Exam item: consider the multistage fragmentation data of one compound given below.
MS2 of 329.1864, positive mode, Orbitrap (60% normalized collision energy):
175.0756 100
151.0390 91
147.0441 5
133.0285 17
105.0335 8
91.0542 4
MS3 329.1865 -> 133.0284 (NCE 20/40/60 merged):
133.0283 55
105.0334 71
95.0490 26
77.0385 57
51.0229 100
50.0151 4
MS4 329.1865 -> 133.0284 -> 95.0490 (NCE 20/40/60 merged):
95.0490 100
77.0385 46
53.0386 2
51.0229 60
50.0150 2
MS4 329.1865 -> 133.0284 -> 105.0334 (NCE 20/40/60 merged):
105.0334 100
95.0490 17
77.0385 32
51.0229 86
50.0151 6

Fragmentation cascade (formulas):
C19H25N2O3+ -(C11H20N2O)-> C8H5O2+ -(CO)-> C7H5O+
Adduct: [M+H]+
Formula: C19H24N2O3
Smiles: CC1(C)COc2c(C(=O)N3CCC4(CC3)CNC(=O)C4)cccc21
Name: 8-(3,3-dimethyl-2,3-dihydro-1-benzofuran-7-carbonyl)-2,8-diazaspiro[4.5]decan-3-one
